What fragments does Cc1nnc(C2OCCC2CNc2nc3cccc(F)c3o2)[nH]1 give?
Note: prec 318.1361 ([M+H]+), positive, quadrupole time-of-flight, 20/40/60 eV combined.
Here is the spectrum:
data <- data.frame(mz = c(318.137, 166.099, 165.047, 136.088, 154.099, 148.088, 138.104, 112.051, 153.047, 111.025, 96.057, 95.061, 78.035, 138.036, 83.030, 83.050),
  intensity = c(1.000, 0.443, 0.333, 0.262, 0.164, 0.057, 0.037, 0.035, 0.034, 0.031, 0.029, 0.028, 0.027, 0.025, 0.025, 0.024),
  label = c("C15H17FN5O2+", NA, "C8H6FN2O+", NA, NA, NA, NA, NA, "C7H6FN2O+", NA, NA, NA, NA, "C7H5FNO+", NA, "C5H7O+"))
CCS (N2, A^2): 169.7
